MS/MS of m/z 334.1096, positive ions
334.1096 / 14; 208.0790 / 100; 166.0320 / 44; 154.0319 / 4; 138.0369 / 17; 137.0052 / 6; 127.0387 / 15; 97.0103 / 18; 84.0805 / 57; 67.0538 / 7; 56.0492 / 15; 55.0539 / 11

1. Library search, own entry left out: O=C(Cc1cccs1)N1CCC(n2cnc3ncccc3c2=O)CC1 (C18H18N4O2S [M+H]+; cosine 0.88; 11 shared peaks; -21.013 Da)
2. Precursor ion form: [M+H]+
3. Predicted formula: C17H19NO4S
4. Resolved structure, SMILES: Cc1cc(OC2CCN(C(=O)Cc3ccsc3)CC2)cc(=O)o1
5. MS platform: Orbitrap ID-X
6. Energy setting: NCE 15/20/60 merged
